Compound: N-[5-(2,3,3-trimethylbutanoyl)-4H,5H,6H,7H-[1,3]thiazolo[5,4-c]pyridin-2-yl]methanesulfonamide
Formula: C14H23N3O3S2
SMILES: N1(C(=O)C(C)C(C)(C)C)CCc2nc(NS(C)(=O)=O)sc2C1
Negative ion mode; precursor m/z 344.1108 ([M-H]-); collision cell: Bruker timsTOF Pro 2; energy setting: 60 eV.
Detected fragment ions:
strong (>30%): 125.018 [C5H5N2S-]
medium (5-30%): 82.984 [C3HNS-] 118.041 118.992 150.013 [C6H4N3S-] 151.022
weak (<5%): 136.010 [C6H4N2S-] 137.017 [C6H5N2S-]
CCS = 188.9
